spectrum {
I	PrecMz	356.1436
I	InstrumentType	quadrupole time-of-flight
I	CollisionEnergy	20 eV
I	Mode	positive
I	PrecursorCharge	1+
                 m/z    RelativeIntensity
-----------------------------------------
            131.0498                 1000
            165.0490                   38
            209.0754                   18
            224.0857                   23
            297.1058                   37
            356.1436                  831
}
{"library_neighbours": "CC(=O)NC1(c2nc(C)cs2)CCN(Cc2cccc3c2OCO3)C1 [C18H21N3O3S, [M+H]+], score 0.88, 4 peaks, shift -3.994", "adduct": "[M+H]+", "candidate_formulas": "C13H27Cl2N5S (-0.3 ppm), C19H21N3O2S (+2.5 ppm), C17H23FNO4P (+4.1 ppm), C14H22ClN7S (+4.9 ppm), C16H23Cl2N5 (+9.2 ppm); 72 CHNOPSFCl formulas within 10 ppm", "formula": "C19H21N3O2S", "rdbe": "11", "groups": "amide, tertiary amine, benzene ring, pyrrolidine, furan, thiazole", "smiles": "CC(=O)NC1(c2nc(C)cs2)CCN(Cc2cc3ccccc3o2)C1"}
